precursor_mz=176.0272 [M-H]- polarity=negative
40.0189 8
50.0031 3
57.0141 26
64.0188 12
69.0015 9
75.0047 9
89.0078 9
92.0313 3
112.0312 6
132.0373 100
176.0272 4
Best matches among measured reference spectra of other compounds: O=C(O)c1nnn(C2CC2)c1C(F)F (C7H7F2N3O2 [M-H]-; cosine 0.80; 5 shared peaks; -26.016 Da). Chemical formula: C5H5F2N3O2. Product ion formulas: 132.0373 C4H4F2N3-; 112.0312 C4H3FN3-. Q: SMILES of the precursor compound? Cn1nnc(C(=O)O)c1C(F)F. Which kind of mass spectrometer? Orbitrap ID-X. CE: NCE 20.
